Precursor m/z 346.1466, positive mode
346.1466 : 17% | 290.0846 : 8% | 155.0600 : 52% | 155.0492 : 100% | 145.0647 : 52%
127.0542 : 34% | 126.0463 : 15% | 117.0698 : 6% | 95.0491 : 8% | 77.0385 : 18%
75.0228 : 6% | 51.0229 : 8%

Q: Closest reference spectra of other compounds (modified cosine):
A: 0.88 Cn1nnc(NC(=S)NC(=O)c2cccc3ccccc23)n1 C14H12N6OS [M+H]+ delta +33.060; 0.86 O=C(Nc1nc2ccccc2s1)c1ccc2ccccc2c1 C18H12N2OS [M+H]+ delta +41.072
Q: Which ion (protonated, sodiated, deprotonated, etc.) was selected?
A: [M+H]+
Q: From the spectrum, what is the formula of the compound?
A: C19H23NO3S
Q: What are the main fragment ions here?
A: 155.0492 C11H7O+; 127.0542 C10H7+; 126.0463 C10H6+; 77.0385 C6H5+; 51.0229 C4H3+
Q: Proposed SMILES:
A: CC(C)(C)S(=O)(=O)C1CCN(C(=O)c2ccc3ccccc3c2)C1
Q: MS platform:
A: Orbitrap ID-X, MSn scans merged into one pseudo-MS2
Q: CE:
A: NCE 20/30/40/60 merged
